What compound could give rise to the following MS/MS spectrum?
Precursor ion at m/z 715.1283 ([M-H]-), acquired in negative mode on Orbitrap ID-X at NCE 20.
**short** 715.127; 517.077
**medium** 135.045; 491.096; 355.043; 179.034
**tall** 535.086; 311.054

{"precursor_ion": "C36H27O16-", "fragments": "535.086 C27H19O12-; 517.077 C27H17O11-; 491.096 C26H19O10-; 355.043 C18H11O8-; 311.054 C17H11O6-; 179.034 C9H7O4-; 135.045 C8H7O2-", "formula": "C36H28O16", "rdbe": "23", "name": "Schizotenuin A", "smiles": "O=C(C=Cc1cc(O)c2oc(-c3ccc(O)c(O)c3)c(C(=O)OC(Cc3ccc(O)c(O)c3)C(=O)O)c2c1)OC(Cc1ccc(O)c(O)c1)C(=O)O", "main_family": "Lamiaceae"}
